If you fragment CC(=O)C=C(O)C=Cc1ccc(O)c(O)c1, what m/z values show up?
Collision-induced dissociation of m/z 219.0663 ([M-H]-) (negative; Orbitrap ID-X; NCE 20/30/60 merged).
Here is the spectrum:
LOW ABUNDANCE [≤ 5 %]: [107.0496	57.0341]
LESS ABUNDANT [5–30 %]: [177.0555	161.0242	134.0367	133.0288]
ABUNDANT [> 30 %]: [219.0656	135.0447]
